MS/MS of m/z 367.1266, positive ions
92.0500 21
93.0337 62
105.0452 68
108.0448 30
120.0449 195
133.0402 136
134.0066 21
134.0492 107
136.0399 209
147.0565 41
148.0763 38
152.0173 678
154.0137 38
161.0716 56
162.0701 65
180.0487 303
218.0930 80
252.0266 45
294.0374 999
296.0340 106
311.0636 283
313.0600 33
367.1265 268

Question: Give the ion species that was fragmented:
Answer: [M+H]+
Question: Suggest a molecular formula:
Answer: C16H22N4O2S2
Question: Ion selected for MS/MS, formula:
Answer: C16H23N4O2S2+
Question: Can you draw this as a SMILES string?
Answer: CCOc1ccccc1Nc1nnc(SCC(=O)NC(C)(C)C)s1
Question: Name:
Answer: N-tert-butyl-2-({5-[(2-ethoxyphenyl)amino]-1,3,4-thiadiazol-2-yl}sulfanyl)acetamide
Question: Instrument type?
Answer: Bruker timsTOF Pro 2
Question: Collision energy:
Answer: stepped 20/40/60 eV
Question: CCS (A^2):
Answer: 193.2
